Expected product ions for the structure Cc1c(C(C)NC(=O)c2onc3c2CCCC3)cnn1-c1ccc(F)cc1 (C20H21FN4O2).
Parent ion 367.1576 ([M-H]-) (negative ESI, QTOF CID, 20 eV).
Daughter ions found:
strong (>30%): 122.061 [C7H8NO-] 367.157 [C20H20FN4O2-]
medium (5-30%): 66.035 [C4H4N-] 165.067 [C8H9N2O2-]
